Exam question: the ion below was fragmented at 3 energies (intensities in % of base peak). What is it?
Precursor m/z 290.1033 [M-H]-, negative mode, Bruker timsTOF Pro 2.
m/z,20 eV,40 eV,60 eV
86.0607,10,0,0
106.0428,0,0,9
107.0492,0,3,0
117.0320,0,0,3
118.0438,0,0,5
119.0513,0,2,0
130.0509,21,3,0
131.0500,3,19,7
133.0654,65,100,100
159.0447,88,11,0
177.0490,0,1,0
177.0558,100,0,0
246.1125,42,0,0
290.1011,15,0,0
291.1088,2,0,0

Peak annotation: 246.1125 C14H16NO3-, 159.0447 C10H7O2-, 133.0654 C9H9O-, 131.0500 C9H7O-, 130.0509 C5H8NO3-, 86.0607 C4H8NO-. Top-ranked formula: C15H17NO5. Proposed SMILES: O=C(O)C1COCCN1C(=O)C1COc2ccccc2C1. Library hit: 4-(3,4-dihydro-2H-1-benzopyran-3-carbonyl)morpholine-3-carboxylic acid.
